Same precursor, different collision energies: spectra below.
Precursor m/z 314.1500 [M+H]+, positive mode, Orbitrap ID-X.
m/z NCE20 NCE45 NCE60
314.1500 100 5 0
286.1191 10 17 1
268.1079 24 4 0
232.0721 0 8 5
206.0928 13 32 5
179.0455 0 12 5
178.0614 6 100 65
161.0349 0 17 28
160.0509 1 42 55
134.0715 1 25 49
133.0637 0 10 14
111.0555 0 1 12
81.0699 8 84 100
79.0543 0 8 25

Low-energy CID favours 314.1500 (C17H20N3O3+), whereas high-energy CID favours 81.0699 (C6H9+).
Q: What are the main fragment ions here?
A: 286.1191 C15H16N3O3+, 268.1079 C15H14N3O2+, 206.0928 C10H12N3O2+, 178.0614 C8H8N3O2+, 161.0349 C8H5N2O2+, 160.0509 C8H6N3O+, 134.0715 C7H8N3+, 81.0699 C6H9+
Q: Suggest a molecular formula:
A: C17H19N3O3
Q: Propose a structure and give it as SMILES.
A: CCOC(=O)c1cnn2ccc(NC(=O)C3CC=CCC3)cc12
